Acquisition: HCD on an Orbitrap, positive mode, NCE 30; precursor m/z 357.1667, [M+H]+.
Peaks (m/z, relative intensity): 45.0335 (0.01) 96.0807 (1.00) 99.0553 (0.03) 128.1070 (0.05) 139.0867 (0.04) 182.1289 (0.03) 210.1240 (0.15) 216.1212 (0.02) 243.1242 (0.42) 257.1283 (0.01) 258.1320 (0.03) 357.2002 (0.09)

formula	C17H20N6O3
name	2-[5-({2-[3-(METHOXYMETHYL)-1,2,4-OXADIAZOL-5-YL]PIPERIDIN-1-YL}METHYL)-1,2,4-OXADIAZOL-3-YL]PYRIDINE
smiles	COCc1noc(C2CCCCN2Cc2nc(-c3ccccn3)no2)n1
